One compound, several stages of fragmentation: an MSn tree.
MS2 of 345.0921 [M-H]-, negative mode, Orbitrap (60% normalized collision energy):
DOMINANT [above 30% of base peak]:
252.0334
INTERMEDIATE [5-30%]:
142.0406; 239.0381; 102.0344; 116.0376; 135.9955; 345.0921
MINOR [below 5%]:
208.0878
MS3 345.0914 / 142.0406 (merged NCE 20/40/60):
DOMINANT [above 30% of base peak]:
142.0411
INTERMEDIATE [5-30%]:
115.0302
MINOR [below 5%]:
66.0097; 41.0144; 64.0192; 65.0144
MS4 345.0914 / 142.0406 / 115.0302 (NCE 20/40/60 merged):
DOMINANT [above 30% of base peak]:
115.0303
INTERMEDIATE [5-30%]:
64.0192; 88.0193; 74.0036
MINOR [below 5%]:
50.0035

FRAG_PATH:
C20H14ClN4-, minus C12H10ClN gives C8H4N3-, minus CHN gives C7H3N2-
formula: C20H15ClN4
smiles: Clc1ccc(-c2nc(NCc3cccnc3)c3ccccc3n2)cc1
